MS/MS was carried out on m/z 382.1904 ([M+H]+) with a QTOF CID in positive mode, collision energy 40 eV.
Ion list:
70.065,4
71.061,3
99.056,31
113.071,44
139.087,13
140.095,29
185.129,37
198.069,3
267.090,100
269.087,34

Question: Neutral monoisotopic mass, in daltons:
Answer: 381.1819
Question: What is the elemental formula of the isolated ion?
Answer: C19H29ClN3O3+
Question: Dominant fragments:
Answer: 267.090 C13H16ClN2O2+; 185.129 C9H17N2O2+; 140.095 C7H12N2O+; 113.071 C5H9N2O+; 99.056 C4H7N2O+
Question: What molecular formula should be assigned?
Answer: C19H28ClN3O3
Question: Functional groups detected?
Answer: tertiary amine; urea; benzene ring; morpholine; pyrrolidine; aryl chloride
Question: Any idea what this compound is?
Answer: 3-(2-chlorophenoxy)-N-[2-(3,3-dimethylmorpholin-4-yl)ethyl]pyrrolidine-1-carboxamide
Question: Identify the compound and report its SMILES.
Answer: N1(C(=O)NCCN2CCOCC2(C)C)CCC(Oc2ccccc2Cl)C1
